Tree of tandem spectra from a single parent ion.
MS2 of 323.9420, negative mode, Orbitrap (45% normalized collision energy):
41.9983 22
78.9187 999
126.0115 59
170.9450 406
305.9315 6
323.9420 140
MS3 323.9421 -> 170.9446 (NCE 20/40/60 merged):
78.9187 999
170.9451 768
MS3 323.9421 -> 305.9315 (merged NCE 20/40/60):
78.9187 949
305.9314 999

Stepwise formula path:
C13H8BrClNO2- -(C7H4ClNO)-> C6H4BrO-
C13H8BrClNO2- -(H2O)-> C13H6BrClNO-
Ionization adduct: [M-H]-. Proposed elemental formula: C13H9BrClNO2. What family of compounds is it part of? Benzene and substituted derivatives / Anilides. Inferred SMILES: O=C(Nc1ccc(Cl)cc1)c1cc(Br)ccc1O. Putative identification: 5-Bromo-4'-chlorosalicylanilide.
